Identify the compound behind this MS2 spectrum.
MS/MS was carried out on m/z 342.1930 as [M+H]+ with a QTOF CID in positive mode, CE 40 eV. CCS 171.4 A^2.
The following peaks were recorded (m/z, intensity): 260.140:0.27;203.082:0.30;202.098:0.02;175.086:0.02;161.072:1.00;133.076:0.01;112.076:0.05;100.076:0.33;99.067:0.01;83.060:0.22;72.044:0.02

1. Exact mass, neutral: 341.1852
2. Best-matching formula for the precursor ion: C18H24N5O2+
3. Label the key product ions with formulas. 203.082 C11H11N2O2+, 161.072 C9H9N2O+, 100.076 C5H10NO+
4. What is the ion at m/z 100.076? C5H10NO+
5. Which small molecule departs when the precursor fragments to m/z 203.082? C7H13N3
6. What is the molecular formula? C18H23N5O2
7. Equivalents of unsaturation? 10
8. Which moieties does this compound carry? amide; nitrile; pyridine; imidazole
9. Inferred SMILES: Cc1[nH]c(=O)c(C#N)c(C)c1CCC(=O)NCCCn1ccnc1C
